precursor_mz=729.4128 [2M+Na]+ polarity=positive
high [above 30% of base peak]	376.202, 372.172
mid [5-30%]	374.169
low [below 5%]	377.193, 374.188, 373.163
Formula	C21H27N3O2
Instrument	Bruker timsTOF Pro 2
Collision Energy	20/40/60 eV combined
